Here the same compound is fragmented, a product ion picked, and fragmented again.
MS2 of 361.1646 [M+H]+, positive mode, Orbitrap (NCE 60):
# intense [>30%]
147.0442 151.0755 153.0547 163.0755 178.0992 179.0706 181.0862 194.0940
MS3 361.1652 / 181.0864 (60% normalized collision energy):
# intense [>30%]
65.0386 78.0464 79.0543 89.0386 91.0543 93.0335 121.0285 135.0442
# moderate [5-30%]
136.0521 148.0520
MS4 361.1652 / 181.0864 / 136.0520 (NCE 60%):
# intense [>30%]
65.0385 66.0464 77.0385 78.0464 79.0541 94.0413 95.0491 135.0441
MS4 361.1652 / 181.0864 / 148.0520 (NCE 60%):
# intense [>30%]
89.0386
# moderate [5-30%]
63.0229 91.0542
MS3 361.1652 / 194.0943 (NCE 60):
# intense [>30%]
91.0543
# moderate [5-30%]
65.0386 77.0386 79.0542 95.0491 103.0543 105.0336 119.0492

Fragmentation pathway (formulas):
C20H25O6+, minus C10H12O3 gives C10H13O3+, minus C2H5O gives C8H8O2+
C20H25O6+, minus C10H12O3 gives C10H13O3+, minus CH5O gives C9H8O2+
C20H25O6+, minus C9H11O3 gives C11H14O3+
{"formula": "C20H24O6", "class": "Benzene and substituted derivatives / Phenylpropanes", "smiles": "COc1cc(C=O)ccc1OC(C)Cc1cc(OC)c(OC)c(OC)c1"}
